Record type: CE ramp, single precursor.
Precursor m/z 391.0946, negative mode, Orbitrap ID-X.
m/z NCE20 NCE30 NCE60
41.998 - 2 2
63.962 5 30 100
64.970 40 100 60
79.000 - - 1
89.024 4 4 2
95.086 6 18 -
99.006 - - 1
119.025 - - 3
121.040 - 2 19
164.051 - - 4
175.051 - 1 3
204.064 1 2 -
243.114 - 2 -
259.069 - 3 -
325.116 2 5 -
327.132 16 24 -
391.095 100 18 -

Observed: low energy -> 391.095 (C16H18F3N2O4S-) base peak; high energy -> 63.962 (O2S-) base peak.
Question: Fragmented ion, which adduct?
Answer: [M-H]-
Question: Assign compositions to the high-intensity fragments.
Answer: 327.132 C16H18F3N2O2-; 121.040 C6H5N2O-; 95.086 C7H11-; 64.970 HO2S-; 63.962 O2S-
Question: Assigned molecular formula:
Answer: C16H19F3N2O4S
Question: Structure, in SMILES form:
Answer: O=C(NCc1ccc(OCC(F)(F)F)nc1)C1CC12CCS(=O)(=O)CC2
